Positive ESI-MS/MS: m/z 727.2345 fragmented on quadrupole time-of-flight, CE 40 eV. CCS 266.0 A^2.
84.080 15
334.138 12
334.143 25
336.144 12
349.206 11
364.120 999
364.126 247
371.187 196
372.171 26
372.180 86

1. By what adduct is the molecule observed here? [2M+H]+
2. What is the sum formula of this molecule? C19H14FN5O2
3. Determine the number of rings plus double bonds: 15
4. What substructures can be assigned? amide; benzene ring; pyrazole; pyrimidine; aryl fluoride
5. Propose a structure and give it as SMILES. O=C(Cc1ccccc1F)Nc1ccc(-n2ncc3c(=O)[nH]cnc32)cc1
